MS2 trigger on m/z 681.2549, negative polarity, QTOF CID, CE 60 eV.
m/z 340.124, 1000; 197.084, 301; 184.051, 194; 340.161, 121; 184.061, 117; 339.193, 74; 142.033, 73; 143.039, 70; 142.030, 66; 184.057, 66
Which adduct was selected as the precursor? [2M-H]-. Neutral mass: 341.1310. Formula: C17H19N5OS. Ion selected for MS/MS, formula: C34H37N10O2S2-. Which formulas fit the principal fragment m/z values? 340.124 C17H18N5OS-. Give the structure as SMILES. c1ccc(-c2ncc[nH]2)c(CNc2nc(C3CCOCC3)ns2)c1.
